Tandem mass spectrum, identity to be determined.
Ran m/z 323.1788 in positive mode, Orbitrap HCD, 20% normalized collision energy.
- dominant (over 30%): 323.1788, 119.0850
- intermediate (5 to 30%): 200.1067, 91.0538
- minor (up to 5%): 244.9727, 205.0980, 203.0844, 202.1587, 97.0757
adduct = [M+H]+
formula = C17H26N2O2S
smiles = Cc1ccc(C)c(CN2CCCC(NS(=O)(=O)C3CC3)C2)c1
